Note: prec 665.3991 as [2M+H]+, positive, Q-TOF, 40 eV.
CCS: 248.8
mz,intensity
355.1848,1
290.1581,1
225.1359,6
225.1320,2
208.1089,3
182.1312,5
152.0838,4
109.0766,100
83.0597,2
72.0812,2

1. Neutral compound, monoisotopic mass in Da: 332.1961
2. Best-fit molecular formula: C16H24N6O2
3. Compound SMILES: CC(NC(=O)NC(c1nc(C2CC2)no1)C(C)C)c1cnn(C)c1
